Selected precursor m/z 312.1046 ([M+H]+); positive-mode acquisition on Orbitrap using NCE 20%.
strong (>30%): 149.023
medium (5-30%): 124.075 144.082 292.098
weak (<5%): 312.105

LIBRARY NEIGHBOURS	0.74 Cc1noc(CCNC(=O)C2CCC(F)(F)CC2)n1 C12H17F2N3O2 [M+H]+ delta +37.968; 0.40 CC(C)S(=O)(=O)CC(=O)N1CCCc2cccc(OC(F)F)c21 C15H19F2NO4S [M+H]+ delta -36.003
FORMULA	C15H15F2NO4
FRAGMENTS	292.098 C15H15FNO4+, 149.023 C8H5O3+, 124.075 C7H10NO+
NEUTRAL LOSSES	FH (hydrogen fluoride) to 292.098
GROUPS	carboxylic acid, amide, benzene ring
SMILES	O=C(O)c1cccc(C(=O)NCC23OCCCC2C3(F)F)c1
